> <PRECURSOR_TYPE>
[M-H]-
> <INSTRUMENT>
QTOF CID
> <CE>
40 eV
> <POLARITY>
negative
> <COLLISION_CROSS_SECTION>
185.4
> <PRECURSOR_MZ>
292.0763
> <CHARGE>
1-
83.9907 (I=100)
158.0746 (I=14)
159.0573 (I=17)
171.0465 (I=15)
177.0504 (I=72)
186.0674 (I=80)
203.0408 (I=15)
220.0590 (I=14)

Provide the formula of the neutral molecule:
C13H15N3O3S
Which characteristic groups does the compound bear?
carboxylic acid, amide, thiazole
Any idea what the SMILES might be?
Cc1cc(C(=O)NCCC(=O)O)c(C)n1-c1nccs1
